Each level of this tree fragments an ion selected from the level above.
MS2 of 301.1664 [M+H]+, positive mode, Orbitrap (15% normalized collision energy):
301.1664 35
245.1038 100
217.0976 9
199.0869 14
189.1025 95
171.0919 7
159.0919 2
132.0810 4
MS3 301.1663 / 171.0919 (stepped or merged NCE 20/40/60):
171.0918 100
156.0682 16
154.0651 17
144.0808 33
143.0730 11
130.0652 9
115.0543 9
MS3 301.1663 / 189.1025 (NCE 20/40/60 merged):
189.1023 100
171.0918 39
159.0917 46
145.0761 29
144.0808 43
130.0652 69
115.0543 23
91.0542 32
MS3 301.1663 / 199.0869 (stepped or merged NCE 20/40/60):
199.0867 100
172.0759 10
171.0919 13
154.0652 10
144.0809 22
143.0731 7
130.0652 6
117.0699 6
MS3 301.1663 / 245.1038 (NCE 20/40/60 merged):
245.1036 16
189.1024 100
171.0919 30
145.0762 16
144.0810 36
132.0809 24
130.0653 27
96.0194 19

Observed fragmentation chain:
C16H21N4O2+, minus C4H8 gives C12H13N4O2+
{"formula": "C16H20N4O2", "smiles": "OCC1CN(C(=O)c2cn(C(C)(C)C)nn2)c2ccccc21"}
